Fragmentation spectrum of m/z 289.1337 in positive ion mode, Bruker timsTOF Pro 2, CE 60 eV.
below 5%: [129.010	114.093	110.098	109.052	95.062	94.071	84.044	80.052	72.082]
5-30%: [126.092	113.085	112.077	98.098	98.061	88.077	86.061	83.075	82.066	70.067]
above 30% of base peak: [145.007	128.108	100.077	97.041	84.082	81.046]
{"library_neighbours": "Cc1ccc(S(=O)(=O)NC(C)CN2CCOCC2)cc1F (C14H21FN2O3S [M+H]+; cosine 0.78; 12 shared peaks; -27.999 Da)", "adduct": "[M+H]+", "formula": "C11H20N4O3S", "fragments": "145.007 C4H5N2O2S+, 128.108 C7H14NO+, 100.077 C5H10NO+", "smiles": "CC(CN1CCOCC1)NS(=O)(=O)c1cnn(C)c1"}
